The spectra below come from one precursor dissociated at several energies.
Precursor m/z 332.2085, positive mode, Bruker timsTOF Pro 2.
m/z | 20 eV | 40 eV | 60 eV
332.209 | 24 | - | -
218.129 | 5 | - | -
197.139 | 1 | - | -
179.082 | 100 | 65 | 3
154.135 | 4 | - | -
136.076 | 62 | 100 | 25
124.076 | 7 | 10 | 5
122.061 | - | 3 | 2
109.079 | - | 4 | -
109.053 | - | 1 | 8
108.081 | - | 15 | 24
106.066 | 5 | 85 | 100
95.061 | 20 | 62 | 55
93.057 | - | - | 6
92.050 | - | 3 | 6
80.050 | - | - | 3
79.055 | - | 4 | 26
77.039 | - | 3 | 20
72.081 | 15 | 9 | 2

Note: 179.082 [C9H11N2O2+] is the top peak at low CE, replaced by 106.066 [C7H8N+] once the energy is high.
{"adduct": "[M+H]+", "formula": "C17H25N5O2", "smiles": "CCCN(Cc1cnn(C)c1)C(=O)NCc1ccc(C)nc1OC"}
